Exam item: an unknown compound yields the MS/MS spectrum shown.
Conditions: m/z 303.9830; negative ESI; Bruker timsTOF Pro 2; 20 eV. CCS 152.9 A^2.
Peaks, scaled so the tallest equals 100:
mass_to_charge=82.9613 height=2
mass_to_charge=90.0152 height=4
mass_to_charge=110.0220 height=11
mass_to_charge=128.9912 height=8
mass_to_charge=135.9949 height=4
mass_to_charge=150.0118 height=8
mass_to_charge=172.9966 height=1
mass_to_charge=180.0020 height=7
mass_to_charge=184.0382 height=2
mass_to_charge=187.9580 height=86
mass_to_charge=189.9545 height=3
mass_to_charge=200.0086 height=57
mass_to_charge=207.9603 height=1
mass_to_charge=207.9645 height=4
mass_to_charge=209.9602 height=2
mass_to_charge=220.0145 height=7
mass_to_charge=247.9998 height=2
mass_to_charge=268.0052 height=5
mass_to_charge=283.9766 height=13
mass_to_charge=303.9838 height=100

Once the [M-H]- adduct is accounted for, M = 303.9830 + 1.0073 = 304.9903 Da.
Taking C9H8ClF4NO2S from the 58 candidates at 10 ppm (+0.8 ppm error, RDBE 4).
Proposed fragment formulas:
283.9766 C9H6ClF3NO2S-, loss of hydrogen fluoride (FH)
268.0052 C9H6F4NO2S-, loss of hydrogen chloride (ClH)
207.9645 C6H4ClFNO2S-, loss of C3H3F3
187.9580 C6H3ClNO2S-, loss of C3H4F4
128.9912 C6H3ClF-, loss of C3H4F3NO2S
110.0220 C3H3F3N-, loss of C6H4ClFO2S
90.0152 C3H2F2N-, loss of C6H5ClF2O2S
Here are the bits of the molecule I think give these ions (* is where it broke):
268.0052 *c1cccc(F)c1S(=O)(=O)NCCC(F)(F)F
207.9645 *NS(=O)(=O)c1c(F)cccc1Cl
187.9580 *NS(=O)(=O)c1c(*)cccc1Cl
128.9912 *c1c(F)cccc1Cl
The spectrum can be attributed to 2-chloro-6-fluoro-N-(3,3,3-trifluoropropyl)benzene-1-sulfonamide, C9H8ClF4NO2S, O=S(=O)(NCCC(F)(F)F)c1c(F)cccc1Cl.
